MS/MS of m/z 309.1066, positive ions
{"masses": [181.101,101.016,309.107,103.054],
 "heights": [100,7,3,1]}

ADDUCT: [M+H]+
CANDIDATE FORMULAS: C12H15F3N2O4 (+3.0 ppm), C18H16N2OS (+3.2 ppm), C10H20F4N2S2 (-3.5 ppm); 27 CHNOPSFCl formulas within 5 ppm
FORMULA: C18H16N2OS
FRAGMENTS: 181.101 C14H13+; 101.016 C3H5N2S+
SMILES: CC(C(=O)Nc1nccs1)(c1ccccc1)c1ccccc1
INSTRUMENT: Orbitrap ID-X
COLLISION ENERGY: NCE 30
